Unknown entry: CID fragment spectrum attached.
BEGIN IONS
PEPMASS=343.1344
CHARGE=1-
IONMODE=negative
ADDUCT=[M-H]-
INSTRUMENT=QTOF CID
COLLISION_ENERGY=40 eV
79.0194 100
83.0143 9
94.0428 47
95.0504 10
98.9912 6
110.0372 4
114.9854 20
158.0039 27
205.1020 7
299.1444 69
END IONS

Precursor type [M-H]-; M(neutral) = 343.1344 + 1.0073 = 344.1417 Da.
Note: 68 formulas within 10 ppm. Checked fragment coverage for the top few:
C20H21FO4 -2.1 ppm, 98%
C15H24N2O5S +3.1 ppm, 100%
C14H25N4O2PS -5.5 ppm, 100%
Equal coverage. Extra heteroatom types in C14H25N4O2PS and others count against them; C15H24N2O5S stands (+3.1 ppm, RDBE 5).
Top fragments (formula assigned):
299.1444 C14H23N2O3S-, loss of carbon dioxide (CO2)
205.1020 C8H17N2O2S-, loss of C7H6O3
158.0039 C6H6O3S-, loss of C9H17N2O2
114.9854 C4H3O2S-, loss of C11H20N2O3
110.0372 C6H6O2-, loss of C9H17N2O3S
95.0504 C6H7O-, loss of C9H16N2O4S
94.0428 C6H6O-, loss of C9H17N2O4S
79.0194 C5H3O-, loss of C10H20N2O4S
Fragment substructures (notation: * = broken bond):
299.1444 *c1c(C)oc(C)c1S(=O)(=O)N(C)CC1CCN(C)CC1
205.1020 *S(=O)(=O)N(C)CC1CCN(C)CC1
158.0039 *c1c(C)oc(C)c1S(*)(=O)=O
95.0504 *c1c(C)oc(C)c1*
So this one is 2,5-dimethyl-4-{methyl[(1-methylpiperidin-4-yl)methyl]sulfamoyl}furan-3-carboxylic acid, C15H24N2O5S, with SMILES Cc1oc(C)c(S(=O)(=O)N(C)CC2CCN(C)CC2)c1C(=O)O.
